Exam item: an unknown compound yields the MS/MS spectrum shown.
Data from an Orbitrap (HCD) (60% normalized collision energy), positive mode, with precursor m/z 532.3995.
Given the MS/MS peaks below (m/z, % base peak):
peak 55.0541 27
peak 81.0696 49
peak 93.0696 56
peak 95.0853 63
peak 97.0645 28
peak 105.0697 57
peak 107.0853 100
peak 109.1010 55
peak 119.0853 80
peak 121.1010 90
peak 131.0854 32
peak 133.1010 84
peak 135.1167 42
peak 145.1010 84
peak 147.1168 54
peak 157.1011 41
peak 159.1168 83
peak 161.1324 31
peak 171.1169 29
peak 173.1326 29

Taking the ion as [M+NH4]+, the neutral mass is 532.3995 - 18.0338 = 514.3657 Da.
Mass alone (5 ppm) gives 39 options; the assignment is C32H50O5, error -0.3 ppm, RDBE 8.
Reading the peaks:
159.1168 C12H15+, loss of C20H39NO5
145.1010 C11H13+, loss of C21H41NO5
133.1010 C10H13+, loss of C22H41NO5
121.1010 C9H13+, loss of C23H41NO5
119.0853 C9H11+, loss of C23H43NO5
107.0853 C8H11+, loss of C24H43NO5
95.0853 C7H11+, loss of C25H43NO5
Likely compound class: Prenol lipids / Triterpenoids
Commonly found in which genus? Alisma
These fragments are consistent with Alisol B 23-acetate, C32H50O5 (CC(=O)OC(CC(C)C1=C2CC(O)C3C4(C)CCC(=O)C(C)(C)C4CCC3(C)C2(C)CC1)C1OC1(C)C).
